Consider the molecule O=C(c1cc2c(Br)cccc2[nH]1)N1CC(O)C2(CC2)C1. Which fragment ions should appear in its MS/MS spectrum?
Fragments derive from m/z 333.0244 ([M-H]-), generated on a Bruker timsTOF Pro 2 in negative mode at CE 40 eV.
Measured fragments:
193.9607  100.0 C8H5BrN-
78.9185  50.5 Br-
250.9817  38.8 C10H8BrN2O-
333.0237  25.6 C15H14BrN2O2-
315.0152  11.1 C15H12BrN2O-
99.0443  8.9
262.9828  4.4 C11H8BrN2O-
192.9537  3.6 C8H4BrN-
305.0280  3.1 C14H14BrN2O-
94.0658  2.2 C6H8N-
Collision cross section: 177.6
